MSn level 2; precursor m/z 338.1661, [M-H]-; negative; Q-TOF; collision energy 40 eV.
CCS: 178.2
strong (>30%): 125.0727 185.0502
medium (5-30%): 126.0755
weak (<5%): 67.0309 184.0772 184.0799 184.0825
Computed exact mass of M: 339.1729. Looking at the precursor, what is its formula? C15H24N5O2S-. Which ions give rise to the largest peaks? 185.0502 C6H9N4OS-; 184.0799 C9H14NOS-. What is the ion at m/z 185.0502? C6H9N4OS-. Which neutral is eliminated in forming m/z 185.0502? C9H15NO. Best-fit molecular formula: C15H25N5O2S. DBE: 6. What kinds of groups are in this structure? amide; thioether. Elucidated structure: CC1CCC(NC(=O)CSc2nnnn2C2CCOCC2)CC1. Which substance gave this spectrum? N-(4-methylcyclohexyl)-2-{[1-(oxan-4-yl)-1H-1,2,3,4-tetrazol-5-yl]sulfanyl}acetamide.
